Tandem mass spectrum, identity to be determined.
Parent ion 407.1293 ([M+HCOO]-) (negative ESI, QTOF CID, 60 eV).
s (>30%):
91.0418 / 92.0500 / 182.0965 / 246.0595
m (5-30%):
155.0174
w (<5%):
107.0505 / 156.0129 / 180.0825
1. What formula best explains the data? C18H22N2O4S
2. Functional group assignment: amide; alcohol; aniline nitrogen; sulfonamide; benzene ring
3. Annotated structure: Cc1ccc(S(=O)(=O)N(CCC(=O)NCCO)c2ccccc2)cc1
4. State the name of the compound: N-(2-hydroxyethyl)-3-(N-phenyl-4-methylbenzenesulfonamido)propanamide
